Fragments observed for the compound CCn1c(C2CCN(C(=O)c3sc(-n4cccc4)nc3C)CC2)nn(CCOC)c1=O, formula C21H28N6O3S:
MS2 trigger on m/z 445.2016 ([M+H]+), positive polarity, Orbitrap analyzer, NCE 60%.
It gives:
strong (>30%): 122.0058 163.0325 [C8H7N2S+] 191.0275 [C9H7N2OS+]
medium (5-30%): 70.9949 119.0603
weak (<5%): 152.1185 [C8H14N3+] 178.0979 [C9H12N3O+] 223.1191 [C10H15N4O2+]
